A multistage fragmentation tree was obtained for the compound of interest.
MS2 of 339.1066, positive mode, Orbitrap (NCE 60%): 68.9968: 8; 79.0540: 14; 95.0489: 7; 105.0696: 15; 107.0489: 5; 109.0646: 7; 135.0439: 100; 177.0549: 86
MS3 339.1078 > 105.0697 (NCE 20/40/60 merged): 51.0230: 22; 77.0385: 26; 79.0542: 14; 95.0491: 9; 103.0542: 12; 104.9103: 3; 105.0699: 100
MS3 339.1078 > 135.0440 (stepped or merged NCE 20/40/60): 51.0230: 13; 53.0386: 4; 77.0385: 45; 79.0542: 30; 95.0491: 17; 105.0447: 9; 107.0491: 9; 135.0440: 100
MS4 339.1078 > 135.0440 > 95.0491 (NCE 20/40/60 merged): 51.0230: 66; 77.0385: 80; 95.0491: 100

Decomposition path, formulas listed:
C16H19O8+ -(C8H12O6)-> C8H7O2+ -(C2O)-> C6H7O+
Question: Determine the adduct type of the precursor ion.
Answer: [M+H]+
Question: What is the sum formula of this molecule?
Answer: C16H18O8
Question: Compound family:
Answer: Coumarin glycosides
Question: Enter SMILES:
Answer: Cc1cccc2oc(=O)cc(OC3OC(CO)C(O)C(O)C3O)c12
Question: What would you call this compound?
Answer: Gerberinside
Question: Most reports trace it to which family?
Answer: Asteraceae
